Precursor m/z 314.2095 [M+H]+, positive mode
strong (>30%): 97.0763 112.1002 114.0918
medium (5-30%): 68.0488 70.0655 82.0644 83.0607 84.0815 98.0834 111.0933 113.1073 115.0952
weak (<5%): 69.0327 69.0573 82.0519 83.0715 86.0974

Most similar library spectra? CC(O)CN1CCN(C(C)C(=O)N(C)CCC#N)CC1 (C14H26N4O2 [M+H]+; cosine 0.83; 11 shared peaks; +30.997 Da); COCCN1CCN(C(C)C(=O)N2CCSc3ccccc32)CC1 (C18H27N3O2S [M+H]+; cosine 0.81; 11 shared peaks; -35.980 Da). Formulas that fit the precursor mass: C16H23N7 (+2.3 ppm), C15H27N3O4 (+6.6 ppm), C12H29ClFN5O (-7.2 ppm), C10H28ClN7O2 (+9.3 ppm), C9H28N7O3P (+9.9 ppm); 17 CHNOPSFCl formulas within 10 ppm. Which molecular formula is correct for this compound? C15H27N3O4. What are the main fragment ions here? 114.0918 C6H12NO+; 112.1002 C6H12N2+; 97.0763 C5H9N2+. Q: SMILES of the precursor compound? O=C(O)C1(N2CCN(CCN3CCOCC3)CC2)CCOC1. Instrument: Bruker timsTOF Pro 2. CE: 60 eV. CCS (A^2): 173.6.
